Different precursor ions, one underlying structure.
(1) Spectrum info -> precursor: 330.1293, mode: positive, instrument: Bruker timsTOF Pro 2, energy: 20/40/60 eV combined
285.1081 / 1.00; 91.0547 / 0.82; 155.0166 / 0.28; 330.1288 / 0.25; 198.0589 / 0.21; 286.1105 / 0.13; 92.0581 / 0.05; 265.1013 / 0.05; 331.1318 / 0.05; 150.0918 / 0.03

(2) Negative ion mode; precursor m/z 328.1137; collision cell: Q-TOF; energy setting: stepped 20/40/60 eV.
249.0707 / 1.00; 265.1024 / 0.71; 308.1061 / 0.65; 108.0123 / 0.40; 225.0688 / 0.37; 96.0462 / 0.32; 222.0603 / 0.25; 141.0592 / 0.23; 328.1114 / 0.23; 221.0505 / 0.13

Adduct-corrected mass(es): 329.1220 from 330.1293 as [M+H]+, 329.1210 from 328.1137 as [M-H]-.
{"formula": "C14H20FN3O3S", "fragments": "from the [M+H]+ precursor, 285.1081 C13H18FN2O2S+; 198.0589 C9H12NO2S+; 155.0166 C7H7O2S+; 91.0547 C7H7+", "smiles": "CN(C)S(=O)(=O)c1cccc(CN2CC(F)CC2C(N)=O)c1"}
